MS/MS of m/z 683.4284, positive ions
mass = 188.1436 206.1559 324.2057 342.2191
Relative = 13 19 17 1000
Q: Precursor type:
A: [2M+H]+
Q: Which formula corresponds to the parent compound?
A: C20H27N3O2
Q: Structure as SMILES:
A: Cc1n[nH]c(C)c1CC(=O)N1CCCC(CO)(Cc2ccccc2)C1
Q: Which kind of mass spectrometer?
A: Bruker timsTOF Pro 2
Q: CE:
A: 40 eV
Q: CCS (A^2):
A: 266.1
